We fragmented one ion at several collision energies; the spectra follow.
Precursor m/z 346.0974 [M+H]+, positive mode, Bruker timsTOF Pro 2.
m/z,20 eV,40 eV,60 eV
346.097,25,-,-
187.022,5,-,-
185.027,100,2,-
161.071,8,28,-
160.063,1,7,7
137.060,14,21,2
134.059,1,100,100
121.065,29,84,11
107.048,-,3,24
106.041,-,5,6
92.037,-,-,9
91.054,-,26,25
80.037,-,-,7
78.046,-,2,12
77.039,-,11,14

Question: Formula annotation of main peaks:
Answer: 185.027 C8H9O3S+, 121.065 C8H9O+, 107.048 C7H7O+, 91.054 C7H7+, 78.046 C6H6+, 77.039 C6H5+
Question: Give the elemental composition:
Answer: C15H15N5O3S
Question: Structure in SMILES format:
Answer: COc1ccc(S(=O)(=O)Nc2cccnc2-n2cncn2)c(C)c1
